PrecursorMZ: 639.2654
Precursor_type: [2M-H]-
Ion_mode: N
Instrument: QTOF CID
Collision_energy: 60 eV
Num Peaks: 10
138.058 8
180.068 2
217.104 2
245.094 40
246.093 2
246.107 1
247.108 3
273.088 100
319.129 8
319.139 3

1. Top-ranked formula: C16H20N2O5
2. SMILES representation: c1cc(O)c(C(=O)OCC)cc1NC(=O)C1CCCCC(=O)N1
